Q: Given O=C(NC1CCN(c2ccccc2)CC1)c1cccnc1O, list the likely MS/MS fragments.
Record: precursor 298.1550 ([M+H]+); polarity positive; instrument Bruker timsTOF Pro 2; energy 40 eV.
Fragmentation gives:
- dominant, over 30%: 160.1129	106.0661
- intermediate, 5 to 30%: 132.0818	122.0246	121.0403	104.0501	158.0971	118.0659	145.0895
- minor, up to 5%: 94.0296	130.0658	77.0400	205.0976
